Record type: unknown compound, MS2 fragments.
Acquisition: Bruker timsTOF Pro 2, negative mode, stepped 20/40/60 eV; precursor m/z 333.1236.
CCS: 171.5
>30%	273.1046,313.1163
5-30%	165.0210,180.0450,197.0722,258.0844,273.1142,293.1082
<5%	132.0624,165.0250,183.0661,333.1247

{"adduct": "[M-H]-", "formula": "C15H18F4N2O2", "groups": "methoxy, urea, benzene ring, piperidine, trifluoromethyl, aryl fluoride", "smiles": "c1cc(OC)c(CNC(=O)N2CCCC(C(F)(F)F)C2)cc1F"}
